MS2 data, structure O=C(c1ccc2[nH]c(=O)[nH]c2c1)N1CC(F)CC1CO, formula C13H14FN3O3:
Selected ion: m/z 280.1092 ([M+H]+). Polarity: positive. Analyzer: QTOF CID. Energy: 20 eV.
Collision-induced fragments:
(102.072 198)
(161.035 999)
(280.106 26)
